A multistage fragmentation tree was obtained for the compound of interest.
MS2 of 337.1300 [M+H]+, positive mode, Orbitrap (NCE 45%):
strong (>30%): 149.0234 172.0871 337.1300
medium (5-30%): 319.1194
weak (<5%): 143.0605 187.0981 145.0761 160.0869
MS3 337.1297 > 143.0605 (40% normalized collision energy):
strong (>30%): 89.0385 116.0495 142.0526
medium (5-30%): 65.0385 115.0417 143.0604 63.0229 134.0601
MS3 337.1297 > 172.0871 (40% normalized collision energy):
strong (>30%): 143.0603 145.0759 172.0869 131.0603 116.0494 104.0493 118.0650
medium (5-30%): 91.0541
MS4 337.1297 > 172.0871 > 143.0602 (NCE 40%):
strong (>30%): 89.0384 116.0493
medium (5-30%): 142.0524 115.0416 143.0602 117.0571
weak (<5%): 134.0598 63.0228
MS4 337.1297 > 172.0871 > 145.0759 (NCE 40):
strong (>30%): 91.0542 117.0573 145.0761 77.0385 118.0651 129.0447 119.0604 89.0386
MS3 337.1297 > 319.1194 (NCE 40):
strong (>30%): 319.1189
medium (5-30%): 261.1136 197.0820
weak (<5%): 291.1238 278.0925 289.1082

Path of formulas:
C18H17N4O3+ -(C9H10N2O3)-> C9H7N2+
C18H17N4O3+ -(C8H7NO3)-> C10H10N3+ -(CH3N)-> C9H7N2+
C18H17N4O3+ -(C8H7NO3)-> C10H10N3+ -(CHN)-> C9H9N2+
C18H17N4O3+ -(H2O)-> C18H15N4O2+
Molecular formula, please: C18H16N4O3. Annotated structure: Cn1cc(-c2ccc(CNC(=O)c3ccc4c(c3)OCO4)cn2)cn1.
